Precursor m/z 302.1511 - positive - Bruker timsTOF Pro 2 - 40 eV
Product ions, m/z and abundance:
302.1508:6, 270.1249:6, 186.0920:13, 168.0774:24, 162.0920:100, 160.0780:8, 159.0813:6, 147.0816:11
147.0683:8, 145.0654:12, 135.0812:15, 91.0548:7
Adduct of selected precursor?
[M+H]+
Molecular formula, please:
C16H19N3O3
Which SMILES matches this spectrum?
COCc1nc(O)cc(N2CCc3ccc(OC)cc3C2)n1
